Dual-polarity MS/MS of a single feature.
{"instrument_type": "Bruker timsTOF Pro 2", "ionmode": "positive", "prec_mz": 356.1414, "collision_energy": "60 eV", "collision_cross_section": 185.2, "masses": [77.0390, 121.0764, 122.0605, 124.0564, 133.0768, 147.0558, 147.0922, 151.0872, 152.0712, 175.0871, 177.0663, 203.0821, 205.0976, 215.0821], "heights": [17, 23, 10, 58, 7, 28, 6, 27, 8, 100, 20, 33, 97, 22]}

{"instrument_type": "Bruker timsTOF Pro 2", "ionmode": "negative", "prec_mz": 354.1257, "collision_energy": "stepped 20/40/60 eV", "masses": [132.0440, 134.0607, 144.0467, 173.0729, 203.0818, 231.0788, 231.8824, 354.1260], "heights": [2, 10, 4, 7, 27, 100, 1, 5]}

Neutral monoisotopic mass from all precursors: 355.1341 from 356.1414 as [M+H]+, 355.1330 from 354.1257 as [M-H]-.
Predicted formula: C19H18FN3O3. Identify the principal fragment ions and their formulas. from the [M+H]+ precursor, 205.0976 C11H13N2O2+; 175.0871 C10H11N2O+; 147.0558 C8H7N2O+; 124.0564 C7H7FN+; 121.0764 C7H9N2+. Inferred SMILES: O=C(Nc1cnc2c(c1)COCC2)C1CC(=O)N(c2ccccc2F)C1.
